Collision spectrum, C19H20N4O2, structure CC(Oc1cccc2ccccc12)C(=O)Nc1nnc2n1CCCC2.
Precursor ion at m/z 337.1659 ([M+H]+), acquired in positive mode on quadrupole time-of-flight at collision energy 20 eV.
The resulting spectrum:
138.0911 = 11.3
139.0988 = 54.3 = C6H11N4+
165.0781 = 4.0 = C7H9N4O+
165.1145 = 27.6 = C8H13N4+
171.0814 = 3.3 = C12H11O+
193.1092 = 3.4 = C9H13N4O+
194.1173 = 54.8
199.0761 = 2.5 = C13H11O2+
337.1666 = 100.0 = C19H21N4O2+
CCS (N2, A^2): 175.7
